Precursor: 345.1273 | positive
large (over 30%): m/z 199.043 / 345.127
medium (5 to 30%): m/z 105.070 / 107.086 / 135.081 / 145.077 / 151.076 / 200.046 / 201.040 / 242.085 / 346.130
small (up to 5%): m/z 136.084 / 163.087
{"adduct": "[M+H]+", "neutral_mass": "344.1195", "formula": "C18H20N2O3S", "fragments": "242.085 C11H16NO3S+; 199.043 C9H11O3S+; 145.077 C9H9N2+; 135.081 C9H11O+; 107.086 C8H11+; 105.070 C8H9+", "smiles": "COc1ccc(S(=O)(=O)N2CCN=C2c2ccccc2)c(C)c1C", "name": "1-(4-methoxy-2,3-dimethylbenzenesulfonyl)-2-phenyl-4,5-dihydro-1H-imidazole", "instrument": "Bruker timsTOF Pro 2", "collision_energy": "20 eV", "ccs": "174.0"}
